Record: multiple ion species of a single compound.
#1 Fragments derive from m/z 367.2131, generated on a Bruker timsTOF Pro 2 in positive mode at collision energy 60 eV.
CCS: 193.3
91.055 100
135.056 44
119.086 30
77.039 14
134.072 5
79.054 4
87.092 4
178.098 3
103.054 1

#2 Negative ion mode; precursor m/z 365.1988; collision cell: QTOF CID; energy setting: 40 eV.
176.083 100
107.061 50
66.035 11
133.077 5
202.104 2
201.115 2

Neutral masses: 366.2058 from 367.2131 as [M+H]+, 366.2061 from 365.1988 as [M-H]-.
{"formula": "C21H26N4O2", "fragments": "from the [M+H]+ precursor, 135.056 C7H7N2O+; 134.072 C7H8N3+; 119.086 C9H11+; 79.054 C6H7+; 77.039 C6H5+", "name": "1-[4-(5-cyclopropyl-1H-pyrazole-3-carbonyl)piperazin-1-yl]-2-methyl-2-phenylpropan-1-one", "smiles": "CC(C)(C(=O)N1CCN(C(=O)c2cc(C3CC3)[nH]n2)CC1)c1ccccc1"}
